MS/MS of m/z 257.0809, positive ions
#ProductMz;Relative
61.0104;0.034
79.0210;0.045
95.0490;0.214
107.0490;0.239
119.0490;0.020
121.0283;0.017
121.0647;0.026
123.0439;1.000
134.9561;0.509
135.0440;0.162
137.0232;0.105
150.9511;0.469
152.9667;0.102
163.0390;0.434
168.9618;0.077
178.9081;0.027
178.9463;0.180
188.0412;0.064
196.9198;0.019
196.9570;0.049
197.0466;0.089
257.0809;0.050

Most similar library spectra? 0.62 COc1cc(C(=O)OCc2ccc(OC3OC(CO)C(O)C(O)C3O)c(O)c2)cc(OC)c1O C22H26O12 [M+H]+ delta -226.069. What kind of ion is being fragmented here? [M+H]+. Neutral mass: 256.0736. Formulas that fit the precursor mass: C15H12O4 (+0.3 ppm), C7H16N2O6S (+2.8 ppm), C12H13FO5 (-4.2 ppm); 14 CHNOPSFCl formulas within 5 ppm. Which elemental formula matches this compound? C15H12O4. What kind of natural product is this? Shikimates and Phenylpropanoids > Isoflavonoids > Isoflavanones. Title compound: dihydrodaidzein. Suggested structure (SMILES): O=C1c2ccc(O)cc2OCC1c1ccc(O)cc1. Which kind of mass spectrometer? Orbitrap ID-X. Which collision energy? NCE 30.
